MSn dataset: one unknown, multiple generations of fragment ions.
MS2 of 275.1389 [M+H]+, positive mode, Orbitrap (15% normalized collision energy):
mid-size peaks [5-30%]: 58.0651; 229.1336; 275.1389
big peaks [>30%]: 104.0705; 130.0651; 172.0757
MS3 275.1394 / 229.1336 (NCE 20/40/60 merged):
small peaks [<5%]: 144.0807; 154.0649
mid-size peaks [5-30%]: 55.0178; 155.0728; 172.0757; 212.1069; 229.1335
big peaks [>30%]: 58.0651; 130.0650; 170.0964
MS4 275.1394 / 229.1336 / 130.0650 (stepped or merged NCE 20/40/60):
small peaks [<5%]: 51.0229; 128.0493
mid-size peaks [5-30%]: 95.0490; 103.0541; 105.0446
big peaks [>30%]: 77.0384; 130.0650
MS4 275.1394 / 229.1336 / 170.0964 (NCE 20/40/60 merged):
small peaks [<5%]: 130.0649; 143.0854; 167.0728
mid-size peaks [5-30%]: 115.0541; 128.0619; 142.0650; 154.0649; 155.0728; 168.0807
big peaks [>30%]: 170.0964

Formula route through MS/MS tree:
C15H19N2O3+, minus CH2O2 gives C14H17N2O+, minus C5H9NO gives C9H8N+
C15H19N2O3+, minus CH2O2 gives C14H17N2O+, minus C2H5NO gives C12H12N+
{"formula": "C15H18N2O3", "class": "Carboxylic acids and derivatives / Amino acids, peptides, and analogues", "smiles": "CCC(NC(=O)CCc1c[nH]c2ccccc12)C(=O)O"}
